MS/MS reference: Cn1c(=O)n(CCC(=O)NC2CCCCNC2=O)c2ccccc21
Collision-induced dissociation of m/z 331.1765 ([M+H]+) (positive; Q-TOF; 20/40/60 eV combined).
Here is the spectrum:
# abundant (30-100%)
161.0721 [C9H9N2O+], 203.0828 [C11H11N2O2+]
# less abundant (5-30%)
133.0768 [C8H9N2+], 331.1779 [C17H23N4O3+]
# low abundance (0-5%)
149.0717 [C8H9N2O+], 92.0501 [C6H6N+], 84.0812 [C5H10N+]
